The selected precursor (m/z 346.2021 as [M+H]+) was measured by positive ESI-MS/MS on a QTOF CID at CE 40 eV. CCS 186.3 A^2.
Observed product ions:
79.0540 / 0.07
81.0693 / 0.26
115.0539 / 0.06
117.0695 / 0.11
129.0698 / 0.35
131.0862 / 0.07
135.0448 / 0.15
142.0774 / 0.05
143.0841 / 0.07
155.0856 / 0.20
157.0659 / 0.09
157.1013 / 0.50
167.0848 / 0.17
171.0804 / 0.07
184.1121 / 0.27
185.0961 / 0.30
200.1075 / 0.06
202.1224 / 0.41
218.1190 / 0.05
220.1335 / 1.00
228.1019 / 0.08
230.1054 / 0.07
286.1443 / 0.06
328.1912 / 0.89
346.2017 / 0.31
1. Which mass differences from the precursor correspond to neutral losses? H2O (water) to 328.1912
2. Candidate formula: C20H27NO4
3. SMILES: CC1CC(C(=O)N2CCC(Cc3ccccc3C(=O)O)CC2)CCO1
